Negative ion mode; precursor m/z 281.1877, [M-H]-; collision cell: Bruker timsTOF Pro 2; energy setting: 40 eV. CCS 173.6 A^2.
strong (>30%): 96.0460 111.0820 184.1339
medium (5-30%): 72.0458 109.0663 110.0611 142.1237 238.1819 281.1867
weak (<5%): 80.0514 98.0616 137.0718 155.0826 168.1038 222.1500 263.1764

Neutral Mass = 282.1943
Precursor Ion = C15H25N2O3-
Formula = C15H26N2O3
Groups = amide; lactam; alcohol
Smiles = CC1(C)CCCC1(O)CNC(=O)CC1CCCC(=O)N1
